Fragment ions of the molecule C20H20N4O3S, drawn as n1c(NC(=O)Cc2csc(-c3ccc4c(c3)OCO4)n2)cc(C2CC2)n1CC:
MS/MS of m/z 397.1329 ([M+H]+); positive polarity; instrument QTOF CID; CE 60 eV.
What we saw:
low abundance (<5%): [95.0612 [C5H7N2+]; 107.0611 [C6H7N2+]; 122.0719 [C6H8N3+]; 123.0791; 220.0429 [C11H10NO2S+]]
less abundant (5-30%): [70.9959; 80.0504 [C5H6N+]; 96.0563; 110.0356; 124.0876 [C6H10N3+]; 148.0398; 152.1185 [C8H14N3+]; 218.0276 [C11H8NO2S+]]
abundant (>30%): [122.0353; 150.0667 [C7H8N3O+]; 178.0979 [C9H12N3O+]]
